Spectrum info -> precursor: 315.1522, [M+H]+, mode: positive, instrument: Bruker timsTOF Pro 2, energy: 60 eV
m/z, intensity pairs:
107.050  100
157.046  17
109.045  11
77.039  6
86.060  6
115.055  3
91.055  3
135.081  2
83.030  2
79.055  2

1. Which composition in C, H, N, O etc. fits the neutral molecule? C15H20F2N2O3
2. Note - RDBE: 6
3. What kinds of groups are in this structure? urea; benzene ring
4. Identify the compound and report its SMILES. CCC(NC(=O)N1CCCCO1)c1ccc(OC(F)F)cc1
